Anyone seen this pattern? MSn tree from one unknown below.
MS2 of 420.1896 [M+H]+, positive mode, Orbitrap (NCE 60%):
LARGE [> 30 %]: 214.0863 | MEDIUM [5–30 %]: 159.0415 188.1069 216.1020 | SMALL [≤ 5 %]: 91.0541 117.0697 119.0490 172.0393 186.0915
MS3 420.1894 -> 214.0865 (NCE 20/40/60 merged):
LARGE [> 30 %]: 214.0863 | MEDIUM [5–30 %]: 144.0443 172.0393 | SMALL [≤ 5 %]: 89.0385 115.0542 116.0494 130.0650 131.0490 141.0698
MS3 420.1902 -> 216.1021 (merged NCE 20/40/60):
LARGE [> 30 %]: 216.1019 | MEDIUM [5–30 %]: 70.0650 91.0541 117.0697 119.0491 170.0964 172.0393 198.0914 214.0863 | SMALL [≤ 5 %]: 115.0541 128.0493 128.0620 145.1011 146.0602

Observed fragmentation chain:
C22H25F3N3O2+ -(C9H13F3N2)-> C13H12NO2+
C22H25F3N3O2+ -(C9H11F3N2)-> C13H14NO2+
Assigned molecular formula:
C22H24F3N3O2
Putative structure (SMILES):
CNC(=O)N1CCCC(c2cccc(C(=O)NCc3ccc(C(F)(F)F)cc3)c2)C1
Compound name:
N-METHYL-3-[3-({[4-(TRIFLUOROMETHYL)PHENYL]METHYL}CARBAMOYL)PHENYL]PIPERIDINE-1-CARBOXAMIDE
